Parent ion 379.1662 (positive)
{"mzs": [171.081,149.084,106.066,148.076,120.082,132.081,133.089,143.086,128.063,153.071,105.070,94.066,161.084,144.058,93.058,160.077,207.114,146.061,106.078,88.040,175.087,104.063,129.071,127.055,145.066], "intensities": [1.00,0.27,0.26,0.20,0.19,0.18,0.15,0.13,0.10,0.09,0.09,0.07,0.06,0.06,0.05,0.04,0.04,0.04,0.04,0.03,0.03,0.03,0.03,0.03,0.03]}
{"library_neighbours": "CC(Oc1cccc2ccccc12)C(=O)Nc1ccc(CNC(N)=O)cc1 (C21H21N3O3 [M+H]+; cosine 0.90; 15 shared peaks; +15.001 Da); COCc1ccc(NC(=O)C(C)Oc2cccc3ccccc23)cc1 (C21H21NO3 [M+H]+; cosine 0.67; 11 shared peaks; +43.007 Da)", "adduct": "[M+H]+", "neutral_mass": "378.1580", "candidate_formulas": "C22H22N2O4 (+2.6 ppm), C12H20F6N6O (-3.6 ppm), C10H22F4N8OS (+4.2 ppm), C17H22F4N2O3 (+6.0 ppm), C14H29F3N2O2S2 (-8.8 ppm); 97 CHNOPSFCl formulas within 10 ppm", "formula": "C22H22N2O4", "fragments": "171.081 C12H11O+; 149.084 C9H11NO+; 148.076 C9H10NO+; 143.086 C11H11+; 133.089 C9H11N+; 132.081 C9H10N+; 120.082 C8H10N+; 106.066 C7H8N+", "smiles": "COC(=O)NCc1ccc(NC(=O)C(C)Oc2cccc3ccccc23)cc1", "instrument": "Bruker timsTOF Pro 2", "collision_energy": "40 eV", "ccs": "200.2"}
